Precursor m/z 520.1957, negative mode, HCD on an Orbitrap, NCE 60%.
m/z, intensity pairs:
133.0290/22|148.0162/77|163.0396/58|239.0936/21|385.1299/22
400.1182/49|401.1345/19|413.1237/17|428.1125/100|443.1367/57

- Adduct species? [M+HCOO]-
- Exact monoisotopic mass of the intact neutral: 475.1995
- Precursor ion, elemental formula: C29H30NO8-
- Major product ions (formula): 443.1367 C26H21NO6-, 133.0290 C8H5O2-
- Formula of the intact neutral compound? C28H29NO6
- SMILES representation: COc1cc(C=Cc2ccc(NC(=O)C=Cc3cc(OC)c(OC)c(OC)c3)cc2)cc(OC)c1
- Compound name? STAT3-IN-1
